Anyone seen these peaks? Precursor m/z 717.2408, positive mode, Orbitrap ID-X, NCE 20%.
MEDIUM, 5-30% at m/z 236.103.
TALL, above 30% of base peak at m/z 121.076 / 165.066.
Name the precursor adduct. [M]+. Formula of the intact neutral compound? C35H35F2N8O5S+. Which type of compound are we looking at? Organic acids and derivatives > Carboxylic acids and derivatives > Amino acids, peptides, and analogues. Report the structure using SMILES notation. CNCC(=O)OCc1cccnc1N(C)C(=O)OC(C)[n+]1cnn(CC(O)(c2cc(F)ccc2F)C(C)c2nc(-c3ccc(C#N)cc3)cs2)c1. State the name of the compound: Isavuconazonium.
